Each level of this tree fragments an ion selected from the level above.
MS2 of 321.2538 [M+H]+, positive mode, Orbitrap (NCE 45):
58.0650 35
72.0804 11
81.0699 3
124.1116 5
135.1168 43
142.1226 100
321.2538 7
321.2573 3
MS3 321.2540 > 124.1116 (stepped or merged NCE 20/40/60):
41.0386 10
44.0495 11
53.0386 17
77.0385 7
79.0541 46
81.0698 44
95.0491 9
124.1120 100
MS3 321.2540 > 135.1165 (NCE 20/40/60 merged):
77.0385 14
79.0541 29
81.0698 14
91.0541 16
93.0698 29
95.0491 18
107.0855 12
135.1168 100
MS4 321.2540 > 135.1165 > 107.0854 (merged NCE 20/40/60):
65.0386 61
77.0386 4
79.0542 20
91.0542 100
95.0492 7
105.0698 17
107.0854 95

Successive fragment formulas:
C19H33N2O2+ -(C11H19NO2)-> C8H14N+
C19H33N2O2+ -(C9H18N2O2)-> C10H15+ -(C2H4)-> C8H11+
1. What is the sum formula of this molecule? C19H32N2O2
2. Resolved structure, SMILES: CN(CC(=O)NC12CC3CC(CC(C3)C1)C2)CC1CCCC1O
